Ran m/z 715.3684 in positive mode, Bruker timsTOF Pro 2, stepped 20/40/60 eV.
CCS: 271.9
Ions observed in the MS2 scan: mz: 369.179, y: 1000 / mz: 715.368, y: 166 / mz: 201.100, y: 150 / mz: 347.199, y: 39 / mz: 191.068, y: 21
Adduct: [2M+Na]+
Formula: C19H26N2O4
Precursor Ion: C38H52N4NaO8+
Fragments: 369.179 C19H26N2NaO4+; 201.100 C10H14N2NaO+
Rdbe: 8
Smiles: CC(C)NC(=O)c1ccc(NC(=O)CC2(C(=O)O)CCCCC2)cc1
Name: 1-[({4-[(propan-2-yl)carbamoyl]phenyl}carbamoyl)methyl]cyclohexane-1-carboxylic acid
